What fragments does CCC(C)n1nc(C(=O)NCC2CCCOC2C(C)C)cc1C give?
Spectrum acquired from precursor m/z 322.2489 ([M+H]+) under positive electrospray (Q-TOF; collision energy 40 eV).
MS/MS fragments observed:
81.070 = 7% C6H9+ | 85.065 = 2% C5H9O+ | 109.040 = 100% C5H5N2O+ | 165.103 = 88% C9H13N2O+
